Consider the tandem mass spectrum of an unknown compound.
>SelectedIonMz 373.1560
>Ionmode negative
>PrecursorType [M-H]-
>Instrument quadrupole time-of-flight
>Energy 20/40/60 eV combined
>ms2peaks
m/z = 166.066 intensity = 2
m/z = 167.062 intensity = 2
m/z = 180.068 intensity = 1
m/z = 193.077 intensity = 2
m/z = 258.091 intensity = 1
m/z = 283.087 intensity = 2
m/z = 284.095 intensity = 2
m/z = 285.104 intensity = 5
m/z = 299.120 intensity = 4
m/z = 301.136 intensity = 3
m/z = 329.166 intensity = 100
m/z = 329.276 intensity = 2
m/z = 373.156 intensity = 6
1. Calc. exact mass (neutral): 374.1630
2. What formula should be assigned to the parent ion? C23H21N2O3-
3. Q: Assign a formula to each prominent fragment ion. 329.166 C22H21N2O-; 299.120 C20H15N2O-; 285.104 C19H13N2O-
4. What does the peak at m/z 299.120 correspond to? C20H15N2O-
5. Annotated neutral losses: CO2 (carbon dioxide) to 329.166
6. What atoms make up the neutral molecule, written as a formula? C23H22N2O3
7. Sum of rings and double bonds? 14
8. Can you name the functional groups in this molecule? carboxylic acid; methoxy; tertiary amine; benzene ring; pyridine
9. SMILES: CCN1CC(=Cc2cccc(OC)c2)c2nc3ccccc3c(C(=O)O)c2C1
